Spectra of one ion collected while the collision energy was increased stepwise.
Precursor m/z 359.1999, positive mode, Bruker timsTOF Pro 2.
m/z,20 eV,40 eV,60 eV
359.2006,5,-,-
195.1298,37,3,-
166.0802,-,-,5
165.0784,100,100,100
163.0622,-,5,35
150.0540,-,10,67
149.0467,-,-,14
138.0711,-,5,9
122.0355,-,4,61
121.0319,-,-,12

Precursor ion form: [M+H]+. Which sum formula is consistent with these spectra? C18H23FN6O. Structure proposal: CC1CN(C(=O)Nc2cnc(N(C)C)nc2)CCN1c1ccccc1F.
